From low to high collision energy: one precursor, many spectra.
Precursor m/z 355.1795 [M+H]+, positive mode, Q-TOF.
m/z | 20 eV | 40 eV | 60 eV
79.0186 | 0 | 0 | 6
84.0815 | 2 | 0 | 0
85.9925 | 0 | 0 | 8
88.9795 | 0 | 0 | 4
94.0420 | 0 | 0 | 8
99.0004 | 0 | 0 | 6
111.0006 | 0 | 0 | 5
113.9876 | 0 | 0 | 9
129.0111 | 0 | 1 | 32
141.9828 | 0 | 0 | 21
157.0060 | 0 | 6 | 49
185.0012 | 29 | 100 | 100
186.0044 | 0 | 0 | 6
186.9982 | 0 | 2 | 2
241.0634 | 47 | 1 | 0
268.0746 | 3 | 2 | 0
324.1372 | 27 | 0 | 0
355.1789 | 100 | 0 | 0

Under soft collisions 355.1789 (C18H28ClN2O3+) leads; under hard collisions 185.0012 (C8H6ClO3+) leads.
Fragments: 324.1372 C17H23ClNO3+, 241.0634 C12H14ClO3+, 185.0012 C8H6ClO3+, 157.0060 C7H6ClO2+, 129.0111 C6H6ClO+
Formula: C18H27ClN2O3
Smiles: CNC1CCCN(C(=O)c2cc(Cl)c(OCC(C)C)c(OC)c2)C1
